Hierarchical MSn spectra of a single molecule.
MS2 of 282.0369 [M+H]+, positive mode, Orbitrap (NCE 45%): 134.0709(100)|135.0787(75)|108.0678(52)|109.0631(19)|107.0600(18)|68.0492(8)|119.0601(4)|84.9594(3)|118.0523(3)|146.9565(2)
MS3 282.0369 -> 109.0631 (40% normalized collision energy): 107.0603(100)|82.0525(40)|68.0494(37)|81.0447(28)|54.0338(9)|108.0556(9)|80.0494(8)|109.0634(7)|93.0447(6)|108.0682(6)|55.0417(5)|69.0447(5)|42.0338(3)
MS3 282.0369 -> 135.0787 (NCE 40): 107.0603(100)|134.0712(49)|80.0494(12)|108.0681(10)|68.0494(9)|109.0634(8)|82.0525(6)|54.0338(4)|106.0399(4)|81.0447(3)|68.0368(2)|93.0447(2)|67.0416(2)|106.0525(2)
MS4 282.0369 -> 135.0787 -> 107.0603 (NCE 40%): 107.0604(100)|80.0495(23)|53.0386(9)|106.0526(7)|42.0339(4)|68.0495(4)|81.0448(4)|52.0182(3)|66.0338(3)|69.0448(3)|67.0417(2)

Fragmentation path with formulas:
C11H12N3O2S2+ -(C6H5O2S2)-> C5H7N3+
C11H12N3O2S2+ -(C4H3O2S2)-> C7H9N3+ -(CH2N)-> C6H7N2+
Formula	C11H11N3O2S2
Smiles	O=S(=O)(Nc1cnc(C2CC2)nc1)c1ccsc1
